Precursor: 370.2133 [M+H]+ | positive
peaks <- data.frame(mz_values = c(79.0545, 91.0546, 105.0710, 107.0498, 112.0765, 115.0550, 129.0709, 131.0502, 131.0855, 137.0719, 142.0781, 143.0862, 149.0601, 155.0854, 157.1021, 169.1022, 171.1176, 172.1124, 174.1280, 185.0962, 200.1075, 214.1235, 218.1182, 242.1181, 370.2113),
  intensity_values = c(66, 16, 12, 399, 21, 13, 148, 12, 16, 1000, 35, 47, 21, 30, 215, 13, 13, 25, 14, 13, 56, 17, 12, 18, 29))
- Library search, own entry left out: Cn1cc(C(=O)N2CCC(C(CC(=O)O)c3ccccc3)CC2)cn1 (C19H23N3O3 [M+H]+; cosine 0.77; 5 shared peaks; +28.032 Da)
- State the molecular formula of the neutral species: C21H27N3O3
- Major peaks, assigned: 200.1075 C13H14NO+, 157.1021 C12H13+, 143.0862 C11H11+, 142.0781 C11H10+, 137.0719 C7H9N2O+, 129.0709 C10H9+, 107.0498 C7H7O+, 79.0545 C6H7+
- Substructures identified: carboxylic acid, amide, benzene ring, piperidine, pyrazole
- SMILES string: Cc1nn(C)c(C)c1C(=O)N1CCC(C(CC(=O)O)c2ccccc2)CC1
- Instrument: Bruker timsTOF Pro 2
- Which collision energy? 40 eV
- CCS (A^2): 194.4
